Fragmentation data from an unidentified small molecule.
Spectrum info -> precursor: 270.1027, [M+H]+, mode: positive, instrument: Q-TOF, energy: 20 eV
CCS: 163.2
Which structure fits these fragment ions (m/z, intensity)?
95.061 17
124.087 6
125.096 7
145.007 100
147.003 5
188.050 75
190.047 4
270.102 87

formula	C10H15N5O2S
smiles	c1n[nH]c(C)c1S(=O)(=O)N(C)Cc1cnn(C)c1
